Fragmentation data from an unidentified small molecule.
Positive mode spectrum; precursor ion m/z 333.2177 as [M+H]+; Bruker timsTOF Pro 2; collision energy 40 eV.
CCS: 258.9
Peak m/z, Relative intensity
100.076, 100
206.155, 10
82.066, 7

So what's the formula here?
C19H28N2O3
Structure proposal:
Cc1ccc(OC2CCN(C(=O)C3NCCOC3C)CC2)cc1C
